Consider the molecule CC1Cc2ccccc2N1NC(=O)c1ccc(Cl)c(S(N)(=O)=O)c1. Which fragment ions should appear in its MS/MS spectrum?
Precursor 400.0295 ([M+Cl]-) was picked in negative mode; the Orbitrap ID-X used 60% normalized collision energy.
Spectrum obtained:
Dominant [over 30%]:
188.965
Intermediate [5 to 30%]:
77.965 [NO2S-]; 132.033; 105.022; 41.998 [CNO-]; 79.981 [H2NO2S-]; 214.969 [C7H4ClN2O2S-]; 130.066 [C9H8N-]; 126.011 [C6H5ClN-]; 78.973 [HNO2S-]; 63.962 [O2S-]; 189.973 [C6H5ClNO2S-]; 312.083; 148.028; 131.025 [C7H3N2O-]
Minor [up to 5%]:
178.992 [C7H3N2O2S-]; 61.970 [NOS-]; 125.003
